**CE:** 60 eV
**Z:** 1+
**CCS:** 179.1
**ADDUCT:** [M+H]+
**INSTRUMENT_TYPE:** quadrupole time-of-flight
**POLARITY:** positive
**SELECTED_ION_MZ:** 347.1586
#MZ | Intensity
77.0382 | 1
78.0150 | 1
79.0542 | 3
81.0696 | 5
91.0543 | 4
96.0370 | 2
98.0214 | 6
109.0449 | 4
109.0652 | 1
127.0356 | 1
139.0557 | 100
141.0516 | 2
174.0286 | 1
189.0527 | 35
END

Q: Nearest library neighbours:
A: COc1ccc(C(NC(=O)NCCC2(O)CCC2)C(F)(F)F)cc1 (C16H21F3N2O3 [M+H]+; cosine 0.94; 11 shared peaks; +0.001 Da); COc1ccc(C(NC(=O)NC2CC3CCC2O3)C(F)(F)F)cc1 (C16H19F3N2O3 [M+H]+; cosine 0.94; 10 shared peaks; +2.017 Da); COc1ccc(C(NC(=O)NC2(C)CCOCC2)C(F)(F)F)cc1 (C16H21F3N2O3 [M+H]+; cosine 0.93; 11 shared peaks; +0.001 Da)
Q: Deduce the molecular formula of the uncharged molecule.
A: C16H21F3N2O3
Q: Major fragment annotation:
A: 189.0527 C9H8F3O+; 98.0214 C2H3F3N+; 91.0543 C7H7+; 81.0696 C6H9+
Q: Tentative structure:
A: C(=O)(NC1CCC(O)CC1)NC(c1ccc(OC)cc1)C(F)(F)F
